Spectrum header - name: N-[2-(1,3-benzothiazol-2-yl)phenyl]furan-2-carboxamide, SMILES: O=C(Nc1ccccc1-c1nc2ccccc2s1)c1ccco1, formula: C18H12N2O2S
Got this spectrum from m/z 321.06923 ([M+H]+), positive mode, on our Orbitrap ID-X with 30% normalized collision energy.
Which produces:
mz,intensity,formula
95.01247,100,C5H3O2+
253.04315,27,C14H9N2OS+
303.05890,64,C18H11N2OS+
321.06949,22,C18H13N2O2S+
